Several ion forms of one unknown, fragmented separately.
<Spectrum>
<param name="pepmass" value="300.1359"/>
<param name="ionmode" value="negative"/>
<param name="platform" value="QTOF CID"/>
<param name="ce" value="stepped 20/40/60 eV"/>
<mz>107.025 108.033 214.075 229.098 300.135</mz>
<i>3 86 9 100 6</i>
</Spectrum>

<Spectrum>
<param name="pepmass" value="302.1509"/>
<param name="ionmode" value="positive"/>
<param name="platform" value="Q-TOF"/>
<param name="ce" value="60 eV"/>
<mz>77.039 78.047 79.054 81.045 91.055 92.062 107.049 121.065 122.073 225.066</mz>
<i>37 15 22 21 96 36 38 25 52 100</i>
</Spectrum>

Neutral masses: 301.1432 from 300.1359 as [M-H]-; 301.1436 from 302.1509 as [M+H]+.
1. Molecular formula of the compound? C16H19N3O3
2. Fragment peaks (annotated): from the [M-H]- precursor, 229.098 C13H13N2O2-; 214.075 C12H10N2O2-; 108.033 C5H4N2O-
3. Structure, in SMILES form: CCNC(=O)Nc1ccc(Oc2ccc(C)cc2OC)nc1
